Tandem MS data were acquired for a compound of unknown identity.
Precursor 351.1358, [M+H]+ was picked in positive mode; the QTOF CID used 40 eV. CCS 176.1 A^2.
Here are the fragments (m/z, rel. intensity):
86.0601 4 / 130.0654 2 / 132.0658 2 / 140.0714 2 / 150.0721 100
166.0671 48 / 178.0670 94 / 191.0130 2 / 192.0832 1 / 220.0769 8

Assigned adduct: [M+H]+. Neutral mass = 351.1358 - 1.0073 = 350.1285 Da.
Taking C17H19FN2O5 from the 85 candidates at 10 ppm (+2.1 ppm error, RDBE 9).
The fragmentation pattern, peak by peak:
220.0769 C12H11FNO2+, loss of C5H9NO3
178.0670 C10H9FNO+, loss of C7H11NO4
166.0671 C9H9FNO+, loss of C8H11NO4
150.0721 C9H9FN+, loss of C8H11NO5
86.0601 C4H8NO+, loss of C13H12FNO4
The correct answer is 4-[3-(6-fluoro-2-oxo-1,2,3,4-tetrahydroquinolin-1-yl)propanoyl]morpholine-2-carboxylic acid, C17H19FN2O5, SMILES O=C(O)C1CN(C(=O)CCN2C(=O)CCc3cc(F)ccc32)CCO1.
